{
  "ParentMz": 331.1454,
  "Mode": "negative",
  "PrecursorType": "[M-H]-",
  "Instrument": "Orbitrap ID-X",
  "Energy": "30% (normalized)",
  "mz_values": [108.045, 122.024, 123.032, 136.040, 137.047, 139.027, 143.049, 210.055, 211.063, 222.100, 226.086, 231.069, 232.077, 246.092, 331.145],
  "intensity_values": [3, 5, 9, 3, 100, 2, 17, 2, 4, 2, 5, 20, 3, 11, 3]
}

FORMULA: C18H21FN2O3
SMILES: Cc1cc(=O)c(OCc2ccccc2F)cn1CC(=O)NC(C)C
